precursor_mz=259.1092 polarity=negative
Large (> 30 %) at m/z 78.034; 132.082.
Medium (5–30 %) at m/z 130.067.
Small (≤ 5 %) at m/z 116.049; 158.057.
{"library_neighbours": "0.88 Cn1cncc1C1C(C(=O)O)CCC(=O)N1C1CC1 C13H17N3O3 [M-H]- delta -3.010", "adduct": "[M-H]-", "formula": "C14H16N2O3", "precursor_ion": "C14H15N2O3-", "fragments": "132.082 C9H10N-, 130.067 C9H8N-, 78.034 C5H4N-", "smiles": "O=C(O)C1CCC(=O)N(C2CC2)C1c1ccncc1", "instrument": "Bruker timsTOF Pro 2", "collision_energy": "40 eV", "ccs": "176.0"}
